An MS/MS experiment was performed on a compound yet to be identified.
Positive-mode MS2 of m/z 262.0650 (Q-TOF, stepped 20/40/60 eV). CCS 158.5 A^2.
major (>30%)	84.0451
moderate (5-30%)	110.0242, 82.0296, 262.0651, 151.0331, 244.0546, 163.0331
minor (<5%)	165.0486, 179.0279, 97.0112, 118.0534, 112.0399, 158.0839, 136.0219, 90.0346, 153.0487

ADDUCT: [M+H]+
PRECURSOR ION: C12H12N3O2S+
FRAGMENTS: 244.0546 C12H10N3OS+, 151.0331 C7H7N2S+, 110.0242 C5H4NO2+, 84.0451 C4H6NO+, 82.0296 C4H4NO+
FORMULA: C12H11N3O2S
RDBE: 9
GROUPS: amide, nitrile, thiophene
SMILES: Cc1cc(C(=O)Nc2sc(C)c(C)c2C#N)on1
